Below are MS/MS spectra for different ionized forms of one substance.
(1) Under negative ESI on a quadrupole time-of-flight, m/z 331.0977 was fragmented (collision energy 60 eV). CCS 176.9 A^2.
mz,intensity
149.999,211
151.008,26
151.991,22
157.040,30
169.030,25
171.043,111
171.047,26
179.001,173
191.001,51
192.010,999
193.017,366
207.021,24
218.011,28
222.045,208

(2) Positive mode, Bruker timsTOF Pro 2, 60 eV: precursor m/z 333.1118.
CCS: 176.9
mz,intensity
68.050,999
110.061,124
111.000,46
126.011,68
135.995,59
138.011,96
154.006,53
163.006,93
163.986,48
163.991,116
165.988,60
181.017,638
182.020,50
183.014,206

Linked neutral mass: 332.1050 from 331.0977 as [M-H]-; 332.1045 from 333.1118 as [M+H]+
1. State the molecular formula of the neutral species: C16H17ClN4O2
2. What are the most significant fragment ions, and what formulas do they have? from the [M+H]+ precursor, 181.017 C8H6ClN2O+; 163.991 C8H3ClNO+; 163.006 C8H4ClN2+; 110.061 C6H8NO+; 68.050 C4H6N+
3. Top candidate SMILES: Cc1noc(C)c1CN(C)Cc1nc2ccc(Cl)cc2c(=O)[nH]1
